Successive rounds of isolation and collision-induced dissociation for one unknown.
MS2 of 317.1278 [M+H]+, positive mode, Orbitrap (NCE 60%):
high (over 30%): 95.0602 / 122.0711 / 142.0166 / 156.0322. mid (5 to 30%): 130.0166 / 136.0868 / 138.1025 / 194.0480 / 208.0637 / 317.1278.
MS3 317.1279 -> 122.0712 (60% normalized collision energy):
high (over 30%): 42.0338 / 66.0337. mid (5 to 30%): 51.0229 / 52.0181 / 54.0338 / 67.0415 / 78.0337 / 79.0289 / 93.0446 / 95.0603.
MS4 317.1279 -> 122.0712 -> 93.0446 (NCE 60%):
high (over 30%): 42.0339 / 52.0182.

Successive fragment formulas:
C15H18ClN6+ -(C9H10ClN3)-> C6H8N3+ -(CH3N)-> C5H5N2+
FORMULA: C15H17ClN6
SMILES: Cc1ccc(N2CC3CN(c4ncc(Cl)cn4)CC3C2)nn1
